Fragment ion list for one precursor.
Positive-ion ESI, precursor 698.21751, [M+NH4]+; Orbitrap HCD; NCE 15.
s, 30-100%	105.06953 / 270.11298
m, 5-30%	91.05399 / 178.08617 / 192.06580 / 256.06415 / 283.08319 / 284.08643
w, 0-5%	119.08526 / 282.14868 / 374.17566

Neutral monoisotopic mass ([M+NH4]+): 698.21751 - 18.0338 = 680.1837 Da
671 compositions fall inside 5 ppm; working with C34H36N2O9S2 (-3.7 ppm; RDBE 18).
Taking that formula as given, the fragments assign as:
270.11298 C16H16NO3+, loss of C18H24N2O6S2
256.06415 C11H14NO4S+, loss of C23H26N2O5S
178.08617 C10H12NO2+, loss of C24H28N2O7S2
105.06953 C8H9+, loss of C26H31N3O9S2
91.05399 C7H7+, loss of C27H33N3O9S2; benzyl/tropylium
Annotation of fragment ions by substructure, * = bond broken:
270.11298 *N(*)c1ccc(OCc2ccc(C)cc2)c(C(=O)OC)c1
256.06415 *Cc1ccc(N(CC(=O)OC)S(C)(=O)=O)cc1
178.08617 *Cc1ccc(N(*)CC(=O)OC)cc1
105.06953 *Cc1ccc(C)cc1
The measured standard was PTP1B-IN-2 (C34H36N2O9S2), SMILES COC(=O)CN(c1ccc(CN(c2ccc(OCc3ccc(C)cc3)c(C(=O)OC)c2)S(=O)(=O)Cc2ccccc2)cc1)S(C)(=O)=O.
